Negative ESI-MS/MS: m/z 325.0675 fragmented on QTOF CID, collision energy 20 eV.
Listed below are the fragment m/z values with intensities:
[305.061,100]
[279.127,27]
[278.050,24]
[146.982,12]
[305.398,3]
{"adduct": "[M-H]-", "candidate_formulas": "C14H13ClF2N4O (+0.6 ppm), C10H15FN2O9 (-4.2 ppm), C7H7F5N10 (-8.4 ppm); 89 CHNOPSFCl formulas within 10 ppm", "formula": "C14H13ClF2N4O", "smiles": "O=C(c1ccc(F)c(Cl)c1F)N1CCCCC1c1nc[nH]n1", "name": "1-(3-chloro-2,4-difluorobenzoyl)-2-(1H-1,2,4-triazol-3-yl)piperidine"}
